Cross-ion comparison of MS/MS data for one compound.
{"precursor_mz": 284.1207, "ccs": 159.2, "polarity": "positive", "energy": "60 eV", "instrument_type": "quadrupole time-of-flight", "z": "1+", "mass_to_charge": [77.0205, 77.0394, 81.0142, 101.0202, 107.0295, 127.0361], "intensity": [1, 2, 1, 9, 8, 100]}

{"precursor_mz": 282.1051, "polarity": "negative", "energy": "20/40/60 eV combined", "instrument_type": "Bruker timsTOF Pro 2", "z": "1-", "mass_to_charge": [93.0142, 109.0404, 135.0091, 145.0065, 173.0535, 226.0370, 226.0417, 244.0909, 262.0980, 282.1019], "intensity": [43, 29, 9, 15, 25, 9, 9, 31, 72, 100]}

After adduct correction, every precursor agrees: 283.1134 from 284.1207 as [M+H]+; 283.1124 from 282.1051 as [M-H]-.
Which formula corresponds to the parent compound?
C13H15F2N3O2
Assigned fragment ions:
from the [M-H]- precursor, 262.0980 C13H13FN3O2-, 109.0404 C5H5N2O-, 93.0142 C6H2F-
In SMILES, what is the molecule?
Fc1cccc(F)c1CN1CC(C(N)=O)C(C(N)=O)C1
